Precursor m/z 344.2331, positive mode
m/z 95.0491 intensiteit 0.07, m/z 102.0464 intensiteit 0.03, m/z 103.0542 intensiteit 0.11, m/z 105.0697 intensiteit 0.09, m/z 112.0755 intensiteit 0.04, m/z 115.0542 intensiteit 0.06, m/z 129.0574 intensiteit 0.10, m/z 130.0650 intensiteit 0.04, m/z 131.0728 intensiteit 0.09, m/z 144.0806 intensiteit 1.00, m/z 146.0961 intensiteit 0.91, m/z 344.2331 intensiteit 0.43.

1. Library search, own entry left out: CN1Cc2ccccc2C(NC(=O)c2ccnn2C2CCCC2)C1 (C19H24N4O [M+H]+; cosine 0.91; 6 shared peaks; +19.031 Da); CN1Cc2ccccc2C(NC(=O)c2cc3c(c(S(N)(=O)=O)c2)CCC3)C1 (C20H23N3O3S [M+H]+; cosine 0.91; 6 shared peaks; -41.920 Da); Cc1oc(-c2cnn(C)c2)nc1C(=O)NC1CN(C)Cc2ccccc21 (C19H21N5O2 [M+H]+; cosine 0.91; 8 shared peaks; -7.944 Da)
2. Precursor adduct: [M+H]+
3. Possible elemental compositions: C20H29N3O2 (-0.4 ppm), C13H29N9S (-2.4 ppm), C17H30FN3O3 (-3.8 ppm), C13H26FN9O (+4.0 ppm); 11 CHNOPSFCl formulas within 5 ppm
4. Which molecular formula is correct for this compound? C20H29N3O2
5. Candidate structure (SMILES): CC(C)C(=O)N1CCC(C(=O)NC2CN(C)Cc3ccccc32)CC1
6. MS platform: Orbitrap ID-X, MSn scans merged into one pseudo-MS2
7. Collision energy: NCE 20/30/40/45/60 merged
